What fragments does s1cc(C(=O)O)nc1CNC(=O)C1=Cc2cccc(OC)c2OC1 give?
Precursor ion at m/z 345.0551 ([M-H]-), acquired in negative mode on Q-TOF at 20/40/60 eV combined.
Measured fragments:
> 301.0647|100 = C15H13N2O3S-
> 286.0410|89 = C14H10N2O3S-
> 271.0154|81
> 174.0330|74
> 285.0342|61 = C14H9N2O3S-
> 146.0363|59 = C9H6O2-
> 165.0128|53 = C7H5N2OS-
> 111.0022|50 = C4H3N2S-
CCS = 202.9
